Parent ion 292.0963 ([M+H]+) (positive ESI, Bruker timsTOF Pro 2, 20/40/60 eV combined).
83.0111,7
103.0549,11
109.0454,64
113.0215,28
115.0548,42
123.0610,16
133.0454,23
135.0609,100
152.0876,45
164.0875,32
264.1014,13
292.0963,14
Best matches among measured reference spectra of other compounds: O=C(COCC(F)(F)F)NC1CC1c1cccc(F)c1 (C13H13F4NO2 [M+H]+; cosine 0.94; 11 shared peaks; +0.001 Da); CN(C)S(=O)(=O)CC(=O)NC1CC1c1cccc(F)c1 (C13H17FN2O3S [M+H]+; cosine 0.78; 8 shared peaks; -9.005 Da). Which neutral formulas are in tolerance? C13H13F4NO2 (+2.7 ppm), C11H13N7OS (-4.1 ppm), C7H15F2N3O7 (+4.2 ppm), C11H19ClN3O2P (-4.5 ppm), C9H18N5O2PS (-9.8 ppm); 42 CHNOPSFCl formulas within 10 ppm. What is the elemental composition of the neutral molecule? C13H13F4NO2. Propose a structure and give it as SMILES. N(C(=O)COCC(F)(F)F)C1CC1c1ccc(F)cc1. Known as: N-[(1R,2S)-2-(4-fluorophenyl)cyclopropyl]-2-(2,2,2-trifluoroethoxy)acetamide.
